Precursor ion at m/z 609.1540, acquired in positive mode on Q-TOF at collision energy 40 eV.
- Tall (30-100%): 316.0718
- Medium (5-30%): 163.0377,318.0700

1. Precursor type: [2M+Na]+
2. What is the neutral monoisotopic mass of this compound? 293.0819
3. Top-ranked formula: C15H16ClNO3
4. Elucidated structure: O=C(CC1(C(=O)O)CCC1)N1CCc2ccc(Cl)cc21
